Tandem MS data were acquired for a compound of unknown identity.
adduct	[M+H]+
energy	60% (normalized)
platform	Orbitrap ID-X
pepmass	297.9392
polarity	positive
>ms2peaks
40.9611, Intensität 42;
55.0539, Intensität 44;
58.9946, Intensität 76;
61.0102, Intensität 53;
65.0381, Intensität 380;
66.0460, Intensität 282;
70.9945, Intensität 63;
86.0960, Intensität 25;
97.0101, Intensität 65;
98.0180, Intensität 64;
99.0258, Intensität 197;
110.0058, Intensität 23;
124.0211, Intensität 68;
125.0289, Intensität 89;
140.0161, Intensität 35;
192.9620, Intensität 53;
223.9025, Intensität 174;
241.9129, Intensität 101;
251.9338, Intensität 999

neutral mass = 296.9320
precursor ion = C7H9INO2S+
fragments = 251.9338 C6H7INS+, 241.9129 C4H5INOS+, 223.9025 C4H3INS+, 140.0161 C6H6NOS+, 125.0289 C6H7NS+, 124.0211 C6H6NS+, 55.0539 C4H7+
neutral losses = CH2O2 (formic acid (or H2O + CO)) to 251.9338
formula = C7H8INO2S
rdbe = 4
groups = carboxylic acid, thiazole
smiles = CC(C)(C(=O)O)c1csc(I)n1
